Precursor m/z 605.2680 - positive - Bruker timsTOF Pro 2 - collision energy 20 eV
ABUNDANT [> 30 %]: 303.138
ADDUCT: [2M+H]+
NEUTRAL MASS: 302.1300
FORMULA: C13H22N2O4S
